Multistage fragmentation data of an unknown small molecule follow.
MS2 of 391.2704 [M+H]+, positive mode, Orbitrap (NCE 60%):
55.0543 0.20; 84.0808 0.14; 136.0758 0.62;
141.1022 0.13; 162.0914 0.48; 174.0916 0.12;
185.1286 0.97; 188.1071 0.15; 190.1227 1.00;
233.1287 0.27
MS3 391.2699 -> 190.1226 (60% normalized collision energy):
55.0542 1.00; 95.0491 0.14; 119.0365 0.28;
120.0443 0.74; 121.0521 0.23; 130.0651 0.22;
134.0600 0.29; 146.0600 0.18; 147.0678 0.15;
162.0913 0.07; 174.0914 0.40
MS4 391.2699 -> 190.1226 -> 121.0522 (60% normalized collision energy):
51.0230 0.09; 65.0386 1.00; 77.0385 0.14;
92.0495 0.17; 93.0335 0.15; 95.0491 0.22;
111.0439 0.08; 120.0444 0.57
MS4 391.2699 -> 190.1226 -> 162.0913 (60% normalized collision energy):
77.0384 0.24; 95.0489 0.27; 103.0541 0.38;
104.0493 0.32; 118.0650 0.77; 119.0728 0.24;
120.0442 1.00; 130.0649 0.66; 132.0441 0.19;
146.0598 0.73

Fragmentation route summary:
C21H35N4O3+ -(C9H19N3O2)-> C12H16NO+ -(C5H9)-> C7H7NO+
C21H35N4O3+ -(C9H19N3O2)-> C12H16NO+ -(C2H4)-> C10H12NO+
Formula: C21H34N4O3
Smiles: COc1ccccc1N1CCC(NC(=O)NCCN2CCOC(C)(C)C2)CC1
